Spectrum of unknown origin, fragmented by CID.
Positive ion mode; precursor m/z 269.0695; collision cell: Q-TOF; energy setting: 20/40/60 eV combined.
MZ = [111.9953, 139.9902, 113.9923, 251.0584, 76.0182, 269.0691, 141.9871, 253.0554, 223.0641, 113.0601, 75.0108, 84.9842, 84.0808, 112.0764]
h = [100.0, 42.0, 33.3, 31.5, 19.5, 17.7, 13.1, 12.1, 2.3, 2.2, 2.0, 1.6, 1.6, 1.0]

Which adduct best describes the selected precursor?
[M+H]+
Anyone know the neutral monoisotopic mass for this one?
268.0615
Formula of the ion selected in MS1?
C12H14ClN2O3+
Fragment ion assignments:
251.0584 C12H12ClN2O2+; 139.9902 C6H3ClNO+; 111.9953 C5H3ClN+; 76.0182 C5H2N+
What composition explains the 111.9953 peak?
C5H3ClN+
Can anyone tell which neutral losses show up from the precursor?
H2O (water) to 251.0584
Formula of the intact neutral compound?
C12H13ClN2O3
What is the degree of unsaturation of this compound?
7
Please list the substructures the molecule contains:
carboxylic acid, amide, pyridine, piperidine, aryl chloride
Structure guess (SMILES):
O=C(O)C1CCCN(C(=O)c2ccc(Cl)cn2)C1
